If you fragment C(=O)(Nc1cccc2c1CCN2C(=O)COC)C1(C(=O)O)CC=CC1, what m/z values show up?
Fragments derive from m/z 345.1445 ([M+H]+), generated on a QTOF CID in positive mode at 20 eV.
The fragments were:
<pre>
[130.0657, 3] C9H8N+
[147.0916, 3] C9H11N2+
[173.0711, 5] C10H9N2O+
[175.0866, 4] C10H11N2O+
[207.1137, 32] C11H15N2O2+
[239.1193, 2] C15H15N2O+
[241.1346, 16] C15H17N2O+
[267.1139, 11] C16H15N2O2+
[269.1284, 2] C16H17N2O2+
[283.1434, 3] C17H19N2O2+
[285.1241, 29] C16H17N2O3+
[301.1552, 100] C17H21N2O3+
[327.1340, 17] C18H19N2O4+
[345.1455, 68] C18H21N2O5+
</pre>
Ion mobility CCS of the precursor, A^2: 184.3
